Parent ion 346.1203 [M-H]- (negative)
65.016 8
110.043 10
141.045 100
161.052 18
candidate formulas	C17H18FN3O4 (-1.6 ppm), C11H26ClN3O5S (-1.7 ppm), C10H24ClFN5O3P (-3.9 ppm), C14H22ClN3O5 (+8.0 ppm); 76 CHNOPSFCl formulas within 10 ppm
formula	C17H18FN3O4
fragments	161.052 C9H6FN2-, 141.045 C9H5N2-
smiles	O=C(O)CN(C(=O)c1ccn(-c2ccccc2F)n1)C1CCOCC1
instrument	Bruker timsTOF Pro 2
collision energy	60 eV
ccs	194.0
